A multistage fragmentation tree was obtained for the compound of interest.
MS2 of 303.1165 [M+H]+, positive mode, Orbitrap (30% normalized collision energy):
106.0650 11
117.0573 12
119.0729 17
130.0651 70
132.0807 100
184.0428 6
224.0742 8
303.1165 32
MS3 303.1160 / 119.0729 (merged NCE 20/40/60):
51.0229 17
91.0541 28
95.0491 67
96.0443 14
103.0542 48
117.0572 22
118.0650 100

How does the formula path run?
C16H19N2O2S+, minus C8H10NO2S gives C8H9N+
Which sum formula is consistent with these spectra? C16H18N2O2S. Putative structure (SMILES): CS(=O)(=O)c1ccccc1N1CCCC1c1cccnc1.
